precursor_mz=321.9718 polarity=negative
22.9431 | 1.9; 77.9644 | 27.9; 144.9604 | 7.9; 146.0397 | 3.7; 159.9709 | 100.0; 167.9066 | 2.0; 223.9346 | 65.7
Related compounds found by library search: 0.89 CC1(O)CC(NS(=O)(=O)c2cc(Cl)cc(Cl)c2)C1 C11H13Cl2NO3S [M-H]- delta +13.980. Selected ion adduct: [M-H]-. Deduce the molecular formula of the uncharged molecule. C11H11Cl2NO4S. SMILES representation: O=C(O)C1CC(NS(=O)(=O)c2ccc(Cl)cc2Cl)C1. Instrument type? Bruker timsTOF Pro 2. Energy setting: 40 eV. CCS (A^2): 172.8.
